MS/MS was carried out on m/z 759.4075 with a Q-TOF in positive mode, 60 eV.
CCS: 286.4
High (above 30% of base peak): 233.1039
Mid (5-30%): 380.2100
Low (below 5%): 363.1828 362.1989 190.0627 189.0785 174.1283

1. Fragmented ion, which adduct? [2M+H]+
2. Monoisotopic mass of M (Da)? 379.2008
3. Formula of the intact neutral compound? C21H25N5O2
4. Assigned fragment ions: 380.2100 C21H26N5O2+; 362.1989 C21H24N5O+; 233.1039 C11H13N4O2+; 190.0627 C9H8N3O2+
5. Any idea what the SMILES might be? CCc1ccc(C2CNCCN2C(=O)c2nc(-c3cnn(C)c3)oc2C)cc1
